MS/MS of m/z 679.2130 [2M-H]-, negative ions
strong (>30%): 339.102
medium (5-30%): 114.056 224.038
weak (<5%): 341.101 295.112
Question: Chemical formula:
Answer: C15H20N2O5S
Question: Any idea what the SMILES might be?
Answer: CNS(=O)(=O)c1ccc(CCC(=O)N2CCCC2C(=O)O)cc1
Question: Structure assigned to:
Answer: 1-{3-[4-(methylsulfamoyl)phenyl]propanoyl}pyrrolidine-2-carboxylic acid
Question: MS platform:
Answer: Bruker timsTOF Pro 2
Question: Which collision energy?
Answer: 40 eV
Question: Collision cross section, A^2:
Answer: 236.5
